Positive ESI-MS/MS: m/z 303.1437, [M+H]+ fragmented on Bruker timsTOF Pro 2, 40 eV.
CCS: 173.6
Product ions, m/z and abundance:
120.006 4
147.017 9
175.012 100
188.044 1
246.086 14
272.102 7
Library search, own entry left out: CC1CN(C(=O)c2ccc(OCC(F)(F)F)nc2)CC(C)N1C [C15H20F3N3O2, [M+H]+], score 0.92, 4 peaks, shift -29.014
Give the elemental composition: C13H17F3N4O
Neutral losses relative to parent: CH5N (methylamine) to 272.102
Write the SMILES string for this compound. CC1CN(C(=O)c2cnc(C(F)(F)F)nc2)CC(C)N1C
